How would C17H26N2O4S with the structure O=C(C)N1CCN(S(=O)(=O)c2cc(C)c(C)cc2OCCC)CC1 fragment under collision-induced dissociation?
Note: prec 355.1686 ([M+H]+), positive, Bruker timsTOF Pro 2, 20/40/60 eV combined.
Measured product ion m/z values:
m/z:355.169, intensity:30
m/z:313.159, intensity:63
m/z:271.112, intensity:12
m/z:227.074, intensity:10
m/z:169.033, intensity:100
m/z:165.038, intensity:14
m/z:153.038, intensity:18
m/z:141.038, intensity:37
m/z:125.043, intensity:13
m/z:93.070, intensity:10
m/z:92.062, intensity:17
m/z:91.054, intensity:26
m/z:87.092, intensity:25
m/z:85.076, intensity:10
m/z:79.054, intensity:11
m/z:77.039, intensity:11
Ion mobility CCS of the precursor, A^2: 185.3
